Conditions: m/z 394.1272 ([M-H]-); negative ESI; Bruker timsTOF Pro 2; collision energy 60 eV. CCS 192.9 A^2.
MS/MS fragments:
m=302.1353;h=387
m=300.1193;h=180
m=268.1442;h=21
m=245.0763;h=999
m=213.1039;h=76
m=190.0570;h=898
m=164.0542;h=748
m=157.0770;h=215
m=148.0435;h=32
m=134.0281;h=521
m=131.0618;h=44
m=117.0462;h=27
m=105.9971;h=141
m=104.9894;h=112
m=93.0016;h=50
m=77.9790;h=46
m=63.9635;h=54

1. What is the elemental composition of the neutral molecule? C18H25N3O3S2
2. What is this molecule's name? N-{3-cyano-4H,5H,6H,7H,8H-cyclohepta[b]thiophen-2-yl}-1-(ethanesulfonyl)piperidine-3-carboxamide
3. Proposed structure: CCS(=O)(=O)N1CCCC(C(=O)Nc2sc3c(c2C#N)CCCCC3)C1
